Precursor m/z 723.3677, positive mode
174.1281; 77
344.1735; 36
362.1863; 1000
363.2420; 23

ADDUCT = [2M+H]+
FORMULA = C22H23N3O2
FRAGMENTS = 362.1863 C22H24N3O2+, 174.1281 C12H16N+
RDBE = 13
GROUPS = amide; alcohol; benzene ring; piperidine; imidazole
SMILES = O=C(c1c[nH]c(-c2ccccc2)n1)N1CCCC(CO)(c2ccccc2)C1
INSTRUMENT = Bruker timsTOF Pro 2
COLLISION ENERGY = 40 eV
CCS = 268.3
